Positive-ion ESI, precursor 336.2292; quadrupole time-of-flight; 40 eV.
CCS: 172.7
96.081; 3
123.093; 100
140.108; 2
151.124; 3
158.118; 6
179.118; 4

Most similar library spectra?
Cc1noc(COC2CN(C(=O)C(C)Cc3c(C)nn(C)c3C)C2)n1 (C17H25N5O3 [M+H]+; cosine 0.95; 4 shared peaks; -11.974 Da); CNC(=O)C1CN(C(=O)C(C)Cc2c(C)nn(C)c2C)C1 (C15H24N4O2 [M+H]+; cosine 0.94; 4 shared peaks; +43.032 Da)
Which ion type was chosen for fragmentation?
[M+H]+
Which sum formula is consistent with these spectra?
C18H29N3O3
Proposed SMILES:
Cc1nn(C)c(C)c1CC(C)C(=O)N1CCCC(CCC(=O)O)C1
